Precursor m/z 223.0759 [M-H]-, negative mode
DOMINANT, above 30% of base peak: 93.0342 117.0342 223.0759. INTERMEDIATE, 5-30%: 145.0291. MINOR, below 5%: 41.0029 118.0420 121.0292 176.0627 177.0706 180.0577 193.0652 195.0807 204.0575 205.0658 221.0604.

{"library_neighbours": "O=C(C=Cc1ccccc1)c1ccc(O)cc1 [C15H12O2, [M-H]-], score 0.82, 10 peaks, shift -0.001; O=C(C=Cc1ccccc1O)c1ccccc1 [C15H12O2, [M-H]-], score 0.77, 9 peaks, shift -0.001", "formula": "C15H12O2", "fragments": "145.0291 C9H5O2-, 117.0342 C8H5O-, 93.0342 C6H5O-", "class": "Phenylpropanoids and polyketides > Linear 1,3-diarylpropanoids > Chalcones and dihydrochalcones", "smiles": "O=C(C=Cc1ccc(O)cc1)c1ccccc1", "name": "4-Hydroxychalcone", "instrument": "Orbitrap ID-X", "collision_energy": "merged NCE 20/45/60"}
